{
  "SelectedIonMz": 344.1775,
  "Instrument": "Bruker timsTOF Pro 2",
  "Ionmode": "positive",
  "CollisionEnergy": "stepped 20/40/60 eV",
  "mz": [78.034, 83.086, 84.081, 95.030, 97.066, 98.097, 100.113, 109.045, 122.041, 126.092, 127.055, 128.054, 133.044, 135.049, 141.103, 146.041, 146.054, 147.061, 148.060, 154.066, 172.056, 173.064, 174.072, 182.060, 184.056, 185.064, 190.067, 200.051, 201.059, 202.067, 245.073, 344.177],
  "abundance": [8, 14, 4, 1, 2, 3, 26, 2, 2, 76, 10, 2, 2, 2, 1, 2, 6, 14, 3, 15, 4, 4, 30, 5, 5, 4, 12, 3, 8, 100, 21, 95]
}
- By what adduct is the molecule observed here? [M+H]+
- What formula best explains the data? C19H22FN3O2
- Functional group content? urea; benzene ring; pyridine; piperidine; aryl fluoride
- SMILES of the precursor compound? CC1CCN(C(=O)NCc2cccnc2Oc2cccc(F)c2)CC1
